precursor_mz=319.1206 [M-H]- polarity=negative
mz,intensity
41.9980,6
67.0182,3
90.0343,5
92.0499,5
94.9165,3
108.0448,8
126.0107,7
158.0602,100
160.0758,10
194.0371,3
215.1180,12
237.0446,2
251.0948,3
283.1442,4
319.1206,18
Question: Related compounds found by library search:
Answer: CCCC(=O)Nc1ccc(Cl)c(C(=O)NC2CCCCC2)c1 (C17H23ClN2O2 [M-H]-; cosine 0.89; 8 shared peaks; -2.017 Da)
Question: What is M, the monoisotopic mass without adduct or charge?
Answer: 320.1292
Question: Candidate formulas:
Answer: C15H17FN4O3 (-1.8 ppm), C10H17F5N4O2 (+2.2 ppm), C7H19ClF2N8O2 (-2.7 ppm), C17H21ClN2O2 (-4.0 ppm), C8H23ClFN6O2P (-4.3 ppm); 27 CHNOPSFCl formulas within 5 ppm
Question: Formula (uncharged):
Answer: C17H21ClN2O2
Question: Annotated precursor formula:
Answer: C17H20ClN2O2-
Question: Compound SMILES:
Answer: O=C(NC1CCCCC1)c1cc(NC(=O)C2CC2)ccc1Cl
Question: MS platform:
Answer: Orbitrap ID-X
Question: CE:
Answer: NCE 60%
